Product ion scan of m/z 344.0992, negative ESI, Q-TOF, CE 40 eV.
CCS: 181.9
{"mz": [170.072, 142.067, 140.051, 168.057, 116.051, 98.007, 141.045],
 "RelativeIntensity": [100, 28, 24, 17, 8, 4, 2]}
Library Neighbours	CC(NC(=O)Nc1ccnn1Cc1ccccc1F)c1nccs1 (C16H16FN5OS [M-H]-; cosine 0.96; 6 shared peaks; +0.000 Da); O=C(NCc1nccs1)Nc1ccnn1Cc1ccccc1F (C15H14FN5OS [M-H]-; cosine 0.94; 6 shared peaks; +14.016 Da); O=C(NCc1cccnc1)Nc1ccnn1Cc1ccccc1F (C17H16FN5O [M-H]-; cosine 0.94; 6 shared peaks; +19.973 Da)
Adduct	[M-H]-
Formula	C16H16FN5OS
Fragments	170.072 C10H8N3-, 168.057 C10H6N3-, 142.067 C10H8N-, 140.051 C10H6N-, 98.007 C4H4NS-
Rdbe	11
Name	1-{1-[(2-fluorophenyl)methyl]-1H-pyrazol-5-yl}-3-[(4-methyl-1,3-thiazol-2-yl)methyl]urea
Smiles	Cc1csc(CNC(=O)Nc2ccnn2Cc2ccccc2F)n1
